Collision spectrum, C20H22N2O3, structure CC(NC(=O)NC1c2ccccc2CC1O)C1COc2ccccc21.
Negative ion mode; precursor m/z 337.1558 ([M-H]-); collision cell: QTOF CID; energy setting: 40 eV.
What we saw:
106.0419 21 C7H6O-
119.0473 9
121.0669 9 C8H9O-
130.0661 100 C9H8N-
148.0760 24 C9H10NO-
162.0911 7 C10H12NO-
